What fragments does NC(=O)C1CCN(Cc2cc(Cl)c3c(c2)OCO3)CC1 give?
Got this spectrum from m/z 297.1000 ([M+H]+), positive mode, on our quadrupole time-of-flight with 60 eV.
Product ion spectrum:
strong (>30%): 75.023 [C6H3+] 77.039 [C6H5+] 111.000 [C6H4Cl+] 138.995 [C7H4ClO+] 169.006 [C8H6ClO2+]
medium (5-30%): 74.015 [C6H2+] 113.016 [C6H6Cl+]
CCS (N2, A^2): 166.9
